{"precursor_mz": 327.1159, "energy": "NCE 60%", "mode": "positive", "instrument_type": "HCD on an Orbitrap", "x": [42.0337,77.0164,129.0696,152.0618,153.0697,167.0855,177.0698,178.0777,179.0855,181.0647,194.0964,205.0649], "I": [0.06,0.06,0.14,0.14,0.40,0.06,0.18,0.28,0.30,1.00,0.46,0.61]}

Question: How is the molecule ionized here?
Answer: [M+H]+
Question: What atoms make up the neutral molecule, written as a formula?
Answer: C18H18N2O2S
Question: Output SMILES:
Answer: CCOC(=O)C1=C(C)NC(=S)NC1c1ccc2ccccc2c1
